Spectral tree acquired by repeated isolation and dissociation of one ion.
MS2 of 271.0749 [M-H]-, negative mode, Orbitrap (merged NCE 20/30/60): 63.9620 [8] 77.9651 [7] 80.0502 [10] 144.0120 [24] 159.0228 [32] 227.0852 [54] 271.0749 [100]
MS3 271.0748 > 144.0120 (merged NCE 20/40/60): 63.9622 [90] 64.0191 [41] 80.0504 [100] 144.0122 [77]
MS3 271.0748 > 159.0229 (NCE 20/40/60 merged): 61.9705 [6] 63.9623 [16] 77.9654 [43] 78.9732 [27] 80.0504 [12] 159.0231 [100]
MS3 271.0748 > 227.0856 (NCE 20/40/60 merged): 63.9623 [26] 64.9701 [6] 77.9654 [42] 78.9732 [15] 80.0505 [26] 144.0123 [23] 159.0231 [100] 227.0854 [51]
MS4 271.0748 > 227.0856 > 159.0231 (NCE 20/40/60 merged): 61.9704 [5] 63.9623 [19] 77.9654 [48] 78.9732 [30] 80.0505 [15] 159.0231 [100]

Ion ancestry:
C11H15N2O4S- -(C6H9NO2)-> C5H6NO2S-
C11H15N2O4S- -(C6H8O2)-> C5H7N2O2S-
C11H15N2O4S- -(CO2)-> C10H15N2O2S- -(C5H8)-> C5H7N2O2S-
1. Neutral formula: C11H16N2O4S
2. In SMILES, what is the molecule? Cn1ccc(S(=O)(=O)N2CCC(C(=O)O)CC2)c1
